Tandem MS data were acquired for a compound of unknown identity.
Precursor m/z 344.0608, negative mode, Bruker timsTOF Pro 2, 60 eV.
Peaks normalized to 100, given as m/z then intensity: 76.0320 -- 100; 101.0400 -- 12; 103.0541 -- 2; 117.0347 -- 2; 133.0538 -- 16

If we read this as [M-H]-, the neutral should be 344.0608 + 1.0073 = 345.0681 Da.
Accurate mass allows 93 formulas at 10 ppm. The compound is C17H15NO5S (+2.8 ppm, 11 rings plus double bonds).
Fragment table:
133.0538 C8H7NO-, loss of C9H7O4S
101.0400 C8H5-, loss of C9H9NO5S
76.0320 C6H4-, loss of C11H10NO5S
Each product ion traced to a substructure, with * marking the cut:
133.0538 *c1ccc(C(=O)N(*)C)cc1
So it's CN(C(=O)c1ccc(C(=O)O)cc1)C1CS(=O)(=O)c2ccccc21, which fits C17H15NO5S.
